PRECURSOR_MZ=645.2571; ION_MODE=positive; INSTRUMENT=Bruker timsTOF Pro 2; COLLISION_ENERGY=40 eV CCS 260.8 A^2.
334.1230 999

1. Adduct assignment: [2M+Na]+
2. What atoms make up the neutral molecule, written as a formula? C16H19F2NO3
